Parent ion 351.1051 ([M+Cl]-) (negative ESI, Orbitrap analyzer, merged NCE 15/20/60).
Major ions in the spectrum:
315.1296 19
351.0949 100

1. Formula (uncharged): C16H20N4OS
2. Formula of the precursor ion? C16H20ClN4OS-
3. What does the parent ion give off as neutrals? ClH (hydrogen chloride) to 315.1296
4. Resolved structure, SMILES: O=C(NCC1CCN(c2ccccn2)CC1)Nc1cccs1
